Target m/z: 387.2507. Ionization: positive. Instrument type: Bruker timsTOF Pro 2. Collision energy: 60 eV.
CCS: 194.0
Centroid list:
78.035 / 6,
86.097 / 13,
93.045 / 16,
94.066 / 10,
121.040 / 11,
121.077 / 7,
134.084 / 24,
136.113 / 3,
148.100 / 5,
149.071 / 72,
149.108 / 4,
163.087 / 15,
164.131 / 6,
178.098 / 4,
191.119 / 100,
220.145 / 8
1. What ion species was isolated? [M+H]+
2. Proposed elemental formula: C20H30N6O2
3. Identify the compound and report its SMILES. CCCN(CC)c1ccc(C(=O)N2CCCC(c3nc(N(C)C)no3)C2)cn1
